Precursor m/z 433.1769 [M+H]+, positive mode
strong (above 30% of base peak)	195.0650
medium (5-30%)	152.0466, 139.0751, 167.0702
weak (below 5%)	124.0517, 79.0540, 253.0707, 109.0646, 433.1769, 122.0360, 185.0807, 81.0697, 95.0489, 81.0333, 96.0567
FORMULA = C22H25FN2O6
FRAGMENTS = 195.0650 C10H11O4+; 152.0466 C8H8O3+; 139.0751 C8H11O2+
RDBE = 11
SMILES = C(=O)(COC(=O)c1cc(OC)c(OC)c(OC)c1)N1CCN(c2ccccc2F)CC1
NAME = 2-[4-(2-FLUOROPHENYL)PIPERAZIN-1-YL]-2-OXOETHYL 3,4,5-TRIMETHOXYBENZOATE
INSTRUMENT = Orbitrap ID-X
COLLISION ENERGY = NCE 15/20/60 merged
